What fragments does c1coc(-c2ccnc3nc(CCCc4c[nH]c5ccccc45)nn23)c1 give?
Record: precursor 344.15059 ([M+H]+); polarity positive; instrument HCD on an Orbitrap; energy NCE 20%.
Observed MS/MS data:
over 30%: 344.14999 [C20H18N5O+]
5 to 30%: 213.07715 [C11H9N4O+]
